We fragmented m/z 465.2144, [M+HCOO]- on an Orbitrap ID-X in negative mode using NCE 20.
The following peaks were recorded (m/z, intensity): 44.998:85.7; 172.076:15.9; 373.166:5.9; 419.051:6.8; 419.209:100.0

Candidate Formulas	C24H28N4O3 (+0.1 ppm), C24H36O2S2 (+1.2 ppm), C14H34FN4O7P (+3.1 ppm); 53 CHNOPSFCl formulas within 5 ppm
Formula	C24H28N4O3
Precursor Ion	C25H29N4O5-
Neutral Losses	CH2O2 (formic acid from the adduct) to 419.209
Rdbe	13
Smiles	C1CC(C(=O)NCc2nc3ccccc3n2CC)N(C(=O)c2ccccc2OCC)C1
